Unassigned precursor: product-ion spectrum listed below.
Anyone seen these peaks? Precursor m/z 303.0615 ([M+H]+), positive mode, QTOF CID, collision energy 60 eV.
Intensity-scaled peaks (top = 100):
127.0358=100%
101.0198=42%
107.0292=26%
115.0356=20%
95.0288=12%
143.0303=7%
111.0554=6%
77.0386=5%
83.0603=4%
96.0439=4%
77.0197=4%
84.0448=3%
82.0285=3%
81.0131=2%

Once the [M+H]+ adduct is accounted for, M = 303.0615 - 1.0073 = 302.0542 Da.
Taking C12H12F2N2O3S from the 65 candidates at 10 ppm (+1.8 ppm error, RDBE 7).
Explaining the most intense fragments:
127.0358 C7H5F2+, loss of C5H8N2O3S
115.0356 C6H5F2+, loss of C6H8N2O3S
111.0554 C5H7N2O+, loss of C7H6F2O2S
107.0292 C7H4F+, loss of C5H9FN2O3S
95.0288 C6H4F+, loss of C6H9FN2O3S
83.0603 C4H7N2+, loss of C8H6F2O3S
77.0386 C6H5+, loss of C6H8F2N2O3S; phenyl
Conclusion: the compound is Cc1cc(CNS(=O)(=O)c2cc(F)c(C)cc2F)on1, formula C12H12F2N2O3S.
